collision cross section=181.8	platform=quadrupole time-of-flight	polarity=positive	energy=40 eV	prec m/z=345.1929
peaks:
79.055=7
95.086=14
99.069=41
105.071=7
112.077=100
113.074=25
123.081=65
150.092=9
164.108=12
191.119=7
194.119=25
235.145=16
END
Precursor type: [M+H]+. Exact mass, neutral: 344.1848. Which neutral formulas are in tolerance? C18H24N4O3 (+2.3 ppm), C16H26F2N4S (+2.9 ppm), C12H25N8O2P (+5.3 ppm), C18H27ClF2N2 (+7.4 ppm); 41 CHNOPSFCl formulas within 10 ppm. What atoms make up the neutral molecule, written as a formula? C18H24N4O3. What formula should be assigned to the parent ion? C18H25N4O3+. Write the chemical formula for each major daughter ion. 235.145 C13H19N2O2+; 194.119 C11H16NO2+; 112.077 C6H10NO+. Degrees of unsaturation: 9. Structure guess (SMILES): C1CN(Cc2noc3c2CCCC3)C(c2nc(C3CC3)no2)C(C)O1.
